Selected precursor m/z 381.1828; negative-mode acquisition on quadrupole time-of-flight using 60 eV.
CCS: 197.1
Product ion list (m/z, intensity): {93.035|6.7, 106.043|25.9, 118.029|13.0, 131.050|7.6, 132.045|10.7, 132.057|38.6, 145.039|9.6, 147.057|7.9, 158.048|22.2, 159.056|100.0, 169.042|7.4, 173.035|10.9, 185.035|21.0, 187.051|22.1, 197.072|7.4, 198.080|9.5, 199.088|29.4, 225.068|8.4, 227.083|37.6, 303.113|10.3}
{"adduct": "[M-H]-", "formula": "C22H26N2O4", "groups": "amide, methoxy, carbamate, benzene ring, piperidine", "smiles": "C(=O)(c1cccc(NC(=O)OC)c1)N1CCC(Cc2ccc(OC)cc2)CC1"}
